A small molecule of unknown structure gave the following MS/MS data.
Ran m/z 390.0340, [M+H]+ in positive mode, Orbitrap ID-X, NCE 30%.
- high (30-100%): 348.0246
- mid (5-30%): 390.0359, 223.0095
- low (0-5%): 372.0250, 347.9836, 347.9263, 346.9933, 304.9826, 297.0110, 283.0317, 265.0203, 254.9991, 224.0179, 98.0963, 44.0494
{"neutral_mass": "389.0271", "formula": "C14H16ClN3O4S2", "groups": "amide; alcohol; sulfonamide; benzene ring; thiazole; aryl chloride", "smiles": "CC(=O)Nc1nc(C)c(-c2ccc(Cl)c(S(=O)(=O)NCCO)c2)s1", "name": "PIK-93"}
